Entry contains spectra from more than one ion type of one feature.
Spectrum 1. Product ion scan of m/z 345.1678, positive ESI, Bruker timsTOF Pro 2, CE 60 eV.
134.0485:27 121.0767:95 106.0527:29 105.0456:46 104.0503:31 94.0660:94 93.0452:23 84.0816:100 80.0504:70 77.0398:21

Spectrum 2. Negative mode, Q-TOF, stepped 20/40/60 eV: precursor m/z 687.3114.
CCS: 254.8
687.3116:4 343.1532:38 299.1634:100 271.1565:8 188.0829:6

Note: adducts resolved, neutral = 344.1605 from 345.1678 as [M+H]+, 344.1593 from 687.3114 as [2M-H]-.
1. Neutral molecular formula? C16H20N6O3
2. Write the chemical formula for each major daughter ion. from the [M+H]+ precursor, 121.0767 C7H9N2+, 105.0456 C6H5N2+, 94.0660 C6H8N+, 84.0816 C5H10N+, 80.0504 C5H6N+
3. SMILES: Cn1cc(C2CC2C(=O)N2CCCC(n3cc(C(=O)O)nn3)C2)cn1
4. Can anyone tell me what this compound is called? 1-{1-[2-(1-methyl-1H-pyrazol-4-yl)cyclopropanecarbonyl]piperidin-3-yl}-1H-1,2,3-triazole-4-carboxylic acid
